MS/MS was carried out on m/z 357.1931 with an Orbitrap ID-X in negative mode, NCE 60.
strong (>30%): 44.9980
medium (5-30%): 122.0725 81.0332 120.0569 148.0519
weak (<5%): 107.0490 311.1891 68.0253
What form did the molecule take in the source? [M+HCOO]-. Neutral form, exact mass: 312.1950. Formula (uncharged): C18H24N4O. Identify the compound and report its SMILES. CC(C)CC(NC(=O)C1CCn2ncnc2C1)c1ccccc1.
